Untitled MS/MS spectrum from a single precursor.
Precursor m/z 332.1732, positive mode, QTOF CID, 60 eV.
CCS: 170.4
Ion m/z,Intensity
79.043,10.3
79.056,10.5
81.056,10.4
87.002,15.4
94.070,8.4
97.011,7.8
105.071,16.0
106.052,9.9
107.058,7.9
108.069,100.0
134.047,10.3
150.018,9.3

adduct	[M+Na]+
neutral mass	309.1841
precursor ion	C19H23N3NaO+
fragments	108.069 C6H8N2+, 105.071 C8H9+, 81.056 C3H8NNa+, 79.056 C6H7+, 79.043 C5H5N+
formula	C19H23N3O
rdbe	10
groups	amide; benzene ring; pyridine; pyrrolidine
name	N-methyl-2-[2-methyl-4-(2-methylphenyl)pyrrolidin-1-yl]pyridine-3-carboxamide
smiles	CNC(=O)c1cccnc1N1CC(c2ccccc2C)CC1C
